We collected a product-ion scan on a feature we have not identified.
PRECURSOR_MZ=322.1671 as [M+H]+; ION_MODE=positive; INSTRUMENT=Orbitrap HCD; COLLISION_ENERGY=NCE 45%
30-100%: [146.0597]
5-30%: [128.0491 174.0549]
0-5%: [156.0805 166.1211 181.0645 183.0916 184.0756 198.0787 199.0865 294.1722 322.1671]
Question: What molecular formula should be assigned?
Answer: C18H19N5O
Question: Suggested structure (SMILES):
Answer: c1cc2ccccc2nc1C(=O)N1CCn2c(nnc2C(C)C)C1
Question: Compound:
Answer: 2-[3-(PROPAN-2-YL)-5H,6H,7H,8H-[1,2,4]TRIAZOLO[4,3-A]PYRAZINE-7-CARBONYL]QUINOLINE
